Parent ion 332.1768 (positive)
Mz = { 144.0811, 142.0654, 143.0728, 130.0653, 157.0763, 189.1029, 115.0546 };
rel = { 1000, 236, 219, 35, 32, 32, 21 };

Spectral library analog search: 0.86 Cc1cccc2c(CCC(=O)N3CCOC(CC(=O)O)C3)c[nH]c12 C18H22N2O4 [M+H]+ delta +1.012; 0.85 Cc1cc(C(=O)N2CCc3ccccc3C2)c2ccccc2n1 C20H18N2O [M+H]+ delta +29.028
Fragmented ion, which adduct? [M+H]+
Possible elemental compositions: C10H26FN5O4S (+1.7 ppm), C12H28Cl2FN5 (-3.2 ppm), C21H21N3O (+3.2 ppm), C8H26ClN9OS (+7.8 ppm); 34 CHNOPSFCl formulas within 10 ppm
Molecular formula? C21H21N3O
RDB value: 13
Identified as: 3-{[(isoquinolin-5-yl)methyl](methyl)amino}-1-phenylpyrrolidin-2-one
What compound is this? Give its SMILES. CN(Cc1cccc2cnccc12)C1CCN(c2ccccc2)C1=O
MS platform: Bruker timsTOF Pro 2
CE: 40 eV
Collision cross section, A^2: 184.6
